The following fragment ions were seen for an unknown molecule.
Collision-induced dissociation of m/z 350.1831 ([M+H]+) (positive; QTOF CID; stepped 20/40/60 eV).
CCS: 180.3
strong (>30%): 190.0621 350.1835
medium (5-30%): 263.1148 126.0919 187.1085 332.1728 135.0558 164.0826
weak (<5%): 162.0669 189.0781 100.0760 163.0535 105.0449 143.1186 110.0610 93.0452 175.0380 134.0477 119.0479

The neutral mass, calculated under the [M+H]+ assumption, is 350.1831 - 1.0073 = 349.1758 Da.
Candidate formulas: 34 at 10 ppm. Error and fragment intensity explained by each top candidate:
C16H23N5O4 +2.3 ppm, 99%
C14H25F2N5OS +3.0 ppm, 95%
C14H20FN9O -4.8 ppm, 94%
C16H23F4N3O -5.4 ppm, 92%
Of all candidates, C16H23N5O4 explains the product ions best (+2.3 ppm, RDBE 8).
Main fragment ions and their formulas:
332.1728 C16H22N5O3+, loss of water (H2O)
263.1148 C12H15N4O3+, loss of morpholine (C4H9NO)
190.0621 C9H8N3O2+, loss of C7H16N2O2
187.1085 C8H15N2O3+, loss of C8H9N3O
164.0826 C8H10N3O+, loss of C8H14N2O3
162.0669 C8H8N3O+, loss of C8H16N2O3
126.0919 C7H12NO+, loss of C9H12N4O3
Annotated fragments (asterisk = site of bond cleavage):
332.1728 *C(CNC(=O)c1c(C)nc2ccc(OC)nn12)CN1CCOCC1
263.1148 *CC(O)CNC(=O)c1c(C)nc2ccc(OC)nn12
190.0621 *C(=O)c1c(C)nc2ccc(OC)nn12
187.1085 *C(=O)NCC(O)CN1CCOCC1
The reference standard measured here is N-[2-hydroxy-3-(morpholin-4-yl)propyl]-6-methoxy-2-methylimidazo[1,2-b]pyridazine-3-carboxamide, C16H23N5O4, COc1ccc2nc(C)c(C(=O)NCC(O)CN3CCOCC3)n2n1.
